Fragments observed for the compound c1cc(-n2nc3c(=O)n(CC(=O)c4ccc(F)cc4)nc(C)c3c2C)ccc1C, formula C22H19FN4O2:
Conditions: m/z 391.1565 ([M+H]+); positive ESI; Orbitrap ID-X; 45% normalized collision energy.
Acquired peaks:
INTENSE, 30-100%: 240.1133; 255.1242 [C14H15N4O+] | MODERATE, 5-30%: 109.0447 [C7H6F+]; 132.0809; 171.0918; 197.1074; 199.0869; 212.1185; 223.0867; 241.0972; 267.1244 [C15H15N4O+]; 391.1566 [C22H20FN4O2+] | FAINT, 0-5%: 123.0239 [C7H4FO+]; 137.0396 [C8H6FO+]; 182.0847; 195.0916; 198.1023
